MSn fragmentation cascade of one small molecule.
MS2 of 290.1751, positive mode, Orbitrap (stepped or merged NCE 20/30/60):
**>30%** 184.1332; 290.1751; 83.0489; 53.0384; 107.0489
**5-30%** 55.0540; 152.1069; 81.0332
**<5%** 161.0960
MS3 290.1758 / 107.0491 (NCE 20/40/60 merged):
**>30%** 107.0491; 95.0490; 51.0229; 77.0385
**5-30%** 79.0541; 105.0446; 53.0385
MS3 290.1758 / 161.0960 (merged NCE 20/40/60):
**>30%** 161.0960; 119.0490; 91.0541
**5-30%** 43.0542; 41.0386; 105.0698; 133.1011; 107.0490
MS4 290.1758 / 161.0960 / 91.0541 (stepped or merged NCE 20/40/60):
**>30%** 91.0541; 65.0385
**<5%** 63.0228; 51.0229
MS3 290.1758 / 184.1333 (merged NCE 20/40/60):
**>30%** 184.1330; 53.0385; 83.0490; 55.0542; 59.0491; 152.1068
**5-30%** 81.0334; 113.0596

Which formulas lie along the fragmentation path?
C17H24NO3+, minus C10H17NO2 gives C7H7O+
C17H24NO3+, minus C6H11NO2 gives C11H13O+, minus C4H6O gives C7H7+
C17H24NO3+, minus C7H6O gives C10H18NO2+
Adduct	[M+H]+
Formula	C17H23NO3
Smiles	c1cccc2c1OC(C)(C)CN(CC1(C(=O)OC)CC1)C2
